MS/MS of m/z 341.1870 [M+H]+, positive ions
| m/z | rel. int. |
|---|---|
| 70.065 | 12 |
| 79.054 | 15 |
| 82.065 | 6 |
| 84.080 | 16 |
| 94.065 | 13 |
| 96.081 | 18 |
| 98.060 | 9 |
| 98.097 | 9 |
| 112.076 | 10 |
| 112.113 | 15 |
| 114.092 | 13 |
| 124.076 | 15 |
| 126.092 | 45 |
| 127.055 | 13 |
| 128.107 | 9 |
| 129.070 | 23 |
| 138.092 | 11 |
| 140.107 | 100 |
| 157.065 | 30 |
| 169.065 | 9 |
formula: C20H24N2O3
smiles: O=C(COc1ccc2ccccc2c1)NCC1CN(C2CC2)CCO1
instrument: Bruker timsTOF Pro 2
collision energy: 40 eV
ccs: 172.8
